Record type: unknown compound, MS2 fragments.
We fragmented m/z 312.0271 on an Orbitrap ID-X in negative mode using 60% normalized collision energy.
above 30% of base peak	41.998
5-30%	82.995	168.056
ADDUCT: [M-H]-
FORMULA: C15H11N3OS2
SMILES: O=C(NC(=S)Nc1cccc2ncccc12)c1cccs1
